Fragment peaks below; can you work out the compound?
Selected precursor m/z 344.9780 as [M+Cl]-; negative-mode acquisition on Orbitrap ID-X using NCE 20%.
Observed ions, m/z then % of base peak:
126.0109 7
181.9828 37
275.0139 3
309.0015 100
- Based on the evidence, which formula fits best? C14H12Cl2N2S
- Which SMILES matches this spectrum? S=C(NCc1cccc(Cl)c1)Nc1ccc(Cl)cc1
- Library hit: N-(3-chlorobenzyl)-N'-(4-chlorophenyl)thiourea
